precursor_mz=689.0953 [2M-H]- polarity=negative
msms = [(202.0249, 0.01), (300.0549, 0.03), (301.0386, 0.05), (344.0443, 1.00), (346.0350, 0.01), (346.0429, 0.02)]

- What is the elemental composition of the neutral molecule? C16H12ClN3O4
- What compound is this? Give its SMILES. COc1cc(Cl)ccc1C(=O)Nc1cccc(-c2noc(=O)[nH]2)c1
- Which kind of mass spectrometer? Bruker timsTOF Pro 2
- CE: 40 eV
- Collision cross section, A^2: 247.3
